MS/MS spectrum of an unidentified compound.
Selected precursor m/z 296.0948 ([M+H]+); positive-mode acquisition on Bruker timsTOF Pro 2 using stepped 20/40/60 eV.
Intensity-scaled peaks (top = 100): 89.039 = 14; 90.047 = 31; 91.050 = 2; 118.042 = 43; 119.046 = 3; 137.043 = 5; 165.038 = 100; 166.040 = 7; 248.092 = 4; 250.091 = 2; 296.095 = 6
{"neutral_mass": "295.0878", "fragments": "248.092 C13H14NO4+, 165.038 C9H9OS+, 137.043 C8H9S+, 118.042 C8H6O+, 90.047 C7H6+, 89.039 C7H5+", "formula": "C14H17NO4S", "rdbe": "7", "smiles": "O=C(c1ccc(CSC)cc1)N1CCOC(C(=O)O)C1"}
